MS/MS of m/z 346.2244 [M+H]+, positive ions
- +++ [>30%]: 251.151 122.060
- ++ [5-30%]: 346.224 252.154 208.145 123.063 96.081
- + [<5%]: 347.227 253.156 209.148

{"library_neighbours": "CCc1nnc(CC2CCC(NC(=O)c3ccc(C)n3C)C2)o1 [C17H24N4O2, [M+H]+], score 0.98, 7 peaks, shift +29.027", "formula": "C18H27N5O2", "fragments": "251.151 C12H19N4O2+, 122.060 C7H8NO+, 96.081 C6H10N+", "smiles": "Cc1ccn(C)c1C(=O)NC1CCCCC1Cc1nn(C)c(=O)n1C", "instrument": "Bruker timsTOF Pro 2", "collision_energy": "20 eV", "ccs": "185.0"}
